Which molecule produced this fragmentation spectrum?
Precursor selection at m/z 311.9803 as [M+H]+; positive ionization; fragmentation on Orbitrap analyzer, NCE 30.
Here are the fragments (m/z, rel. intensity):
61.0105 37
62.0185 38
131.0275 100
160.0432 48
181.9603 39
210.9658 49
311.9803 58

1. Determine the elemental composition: C11H10BrN3OS
2. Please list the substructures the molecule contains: thioether; benzene ring; aryl bromide
3. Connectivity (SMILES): CC1SC(NN=Cc2cccc(Br)c2)=NC1=O
